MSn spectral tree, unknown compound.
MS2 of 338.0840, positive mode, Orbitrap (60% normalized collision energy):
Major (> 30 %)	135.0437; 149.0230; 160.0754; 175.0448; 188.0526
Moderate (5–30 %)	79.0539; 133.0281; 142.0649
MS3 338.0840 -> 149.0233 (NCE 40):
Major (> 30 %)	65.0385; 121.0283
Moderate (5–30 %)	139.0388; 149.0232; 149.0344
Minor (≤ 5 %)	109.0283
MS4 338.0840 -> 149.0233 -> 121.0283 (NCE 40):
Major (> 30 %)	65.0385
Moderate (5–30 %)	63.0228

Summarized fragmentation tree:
C19H16NO3S+ -(C11H11NS)-> C8H5O3+ -(CO)-> C7H5O2+
adduct	[M+H]+
formula	C19H15NO3S
smiles	Cc1cc(SCC(=O)c2ccc3c(c2)OCO3)nc2ccccc12
